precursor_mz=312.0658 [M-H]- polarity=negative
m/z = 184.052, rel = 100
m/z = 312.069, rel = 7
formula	C15H12ClN5O
smiles	Cc1ncc(Cl)c(C(=O)Nc2cccc(-c3ccn[nH]3)c2)n1
instrument	Bruker timsTOF Pro 2
collision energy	20 eV
ccs	192.9
